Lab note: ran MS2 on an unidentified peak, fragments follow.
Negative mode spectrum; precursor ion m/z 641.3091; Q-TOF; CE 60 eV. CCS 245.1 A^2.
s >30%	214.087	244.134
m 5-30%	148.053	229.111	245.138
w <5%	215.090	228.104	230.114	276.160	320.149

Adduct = [2M-H]-
Neutral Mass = 321.1576
Formula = C17H23NO5
Name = 2-[4-methoxy-1-(4-methoxy-3,5-dimethylbenzoyl)pyrrolidin-2-yl]acetic acid
Smiles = O(C)C1CC(CC(=O)O)N(C(=O)c2cc(C)c(OC)c(C)c2)C1
